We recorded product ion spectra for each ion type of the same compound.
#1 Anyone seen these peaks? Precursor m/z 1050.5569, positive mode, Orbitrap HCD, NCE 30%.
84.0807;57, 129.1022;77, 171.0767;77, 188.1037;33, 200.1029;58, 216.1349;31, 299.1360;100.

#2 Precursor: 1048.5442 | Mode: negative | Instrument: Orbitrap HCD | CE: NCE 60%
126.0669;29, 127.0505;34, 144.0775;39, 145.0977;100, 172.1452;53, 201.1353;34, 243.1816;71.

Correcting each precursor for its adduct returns 1049.5496 from 1050.5569 as [M+H]+; 1049.5515 from 1048.5442 as [M-H]-.
{"formula": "C46H75N13O15", "fragments": "from the [M-H]- precursor, 243.1816 C11H23N4O2-; 172.1452 C8H18N3O-; 145.0977 C6H13N2O2-", "smiles": "CC(=O)NCC(=O)NC(C)C(=O)NC(CCC(N)=O)C(=O)NC(Cc1ccccc1)C(=O)NC(CO)C(=O)NC(CCCCN)C(=O)NC(C(=O)NC(C)C(=O)NC(C)C(=O)NC(CCCCN)C(=O)O)C(C)O"}
